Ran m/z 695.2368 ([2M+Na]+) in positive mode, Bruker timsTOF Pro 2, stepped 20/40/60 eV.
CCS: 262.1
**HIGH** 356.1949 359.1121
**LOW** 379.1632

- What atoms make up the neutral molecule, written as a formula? C18H16N4O3
